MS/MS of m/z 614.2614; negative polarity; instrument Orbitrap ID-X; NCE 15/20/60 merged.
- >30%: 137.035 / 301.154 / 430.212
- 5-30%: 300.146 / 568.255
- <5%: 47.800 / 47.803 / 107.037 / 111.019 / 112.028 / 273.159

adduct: [M+HCOO]-
formula: C32H35N5O5
fragments: 430.212 C26H28N3O3-; 301.154 C17H21N2O3-; 137.035 C6H5N2O2-
smiles: COc1ccc(C2(CNC(=O)C(Cc3c[nH]c4ccccc34)NC(=O)Nc3ccc([N+](=O)[O-])cc3)CCCCC2)cc1
name: ML-18
